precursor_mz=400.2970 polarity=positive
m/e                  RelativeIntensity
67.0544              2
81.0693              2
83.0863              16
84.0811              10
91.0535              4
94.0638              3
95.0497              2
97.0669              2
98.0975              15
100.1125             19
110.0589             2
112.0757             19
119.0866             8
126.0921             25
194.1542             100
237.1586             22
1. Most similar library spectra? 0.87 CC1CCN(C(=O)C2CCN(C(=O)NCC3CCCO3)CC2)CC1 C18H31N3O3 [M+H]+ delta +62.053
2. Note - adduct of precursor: [M+H]+
3. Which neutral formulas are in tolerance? C17H37N9S (+1.2 ppm), C24H37N3O2 (+2.9 ppm), C19H35F2N7 (-6.2 ppm); 23 CHNOPSFCl formulas within 10 ppm
4. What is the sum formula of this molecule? C24H37N3O2
5. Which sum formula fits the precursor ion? C24H38N3O2+
6. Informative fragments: 91.0535 = benzyl/tropylium; 84.0811 = tetrahydropyridinium (piperidine type)
7. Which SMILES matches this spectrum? CC(C)c1ccc(CCNC(=O)N2CCC(C(=O)N3CCCCCC3)CC2)cc1
8. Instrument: Bruker timsTOF Pro 2
9. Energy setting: 60 eV
10. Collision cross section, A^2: 199.0
